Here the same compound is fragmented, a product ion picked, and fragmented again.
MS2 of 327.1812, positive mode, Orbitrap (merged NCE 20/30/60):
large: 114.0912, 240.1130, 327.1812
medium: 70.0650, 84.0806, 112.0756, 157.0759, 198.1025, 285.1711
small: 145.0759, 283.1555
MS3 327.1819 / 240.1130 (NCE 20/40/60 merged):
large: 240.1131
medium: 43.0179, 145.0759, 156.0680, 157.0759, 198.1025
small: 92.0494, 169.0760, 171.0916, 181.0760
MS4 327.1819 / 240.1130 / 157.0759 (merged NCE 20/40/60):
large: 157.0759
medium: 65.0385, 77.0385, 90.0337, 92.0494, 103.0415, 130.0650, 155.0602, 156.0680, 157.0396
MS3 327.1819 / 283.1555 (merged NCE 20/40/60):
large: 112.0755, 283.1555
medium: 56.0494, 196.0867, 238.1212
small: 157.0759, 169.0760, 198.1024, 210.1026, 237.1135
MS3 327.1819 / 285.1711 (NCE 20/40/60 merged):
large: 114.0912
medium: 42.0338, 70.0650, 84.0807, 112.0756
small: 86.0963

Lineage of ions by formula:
C18H23N4O2+, minus C4H9NO gives C14H14N3O+
C18H23N4O2+, minus C2H4O gives C16H19N4O+
C18H23N4O2+, minus C2H2O gives C16H21N4O+
Q: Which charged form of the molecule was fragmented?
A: [M+H]+
Q: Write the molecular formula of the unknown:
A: C18H22N4O2
Q: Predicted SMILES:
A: CC(=O)c1c(C)nn2c3ccccc3n(CCN3CCOCC3)c12
